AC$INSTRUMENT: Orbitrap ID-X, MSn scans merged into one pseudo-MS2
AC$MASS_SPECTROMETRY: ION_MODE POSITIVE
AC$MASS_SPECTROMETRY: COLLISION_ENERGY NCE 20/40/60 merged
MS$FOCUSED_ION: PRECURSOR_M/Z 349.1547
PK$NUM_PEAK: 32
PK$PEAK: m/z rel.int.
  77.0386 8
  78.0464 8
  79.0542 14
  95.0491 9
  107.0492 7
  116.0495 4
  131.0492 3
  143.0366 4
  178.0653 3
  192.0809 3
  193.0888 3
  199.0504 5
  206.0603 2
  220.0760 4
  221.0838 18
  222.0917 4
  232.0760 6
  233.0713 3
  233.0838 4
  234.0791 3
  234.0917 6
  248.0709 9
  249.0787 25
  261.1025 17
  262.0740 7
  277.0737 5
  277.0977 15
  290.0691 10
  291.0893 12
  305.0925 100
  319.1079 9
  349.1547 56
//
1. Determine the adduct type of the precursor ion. [M+H]+
2. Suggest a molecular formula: C21H20N2O3
3. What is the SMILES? C(C)N(CC)c1ccc2cc(-c3nc4cc(C)ccc4o3)c(=O)oc2c1
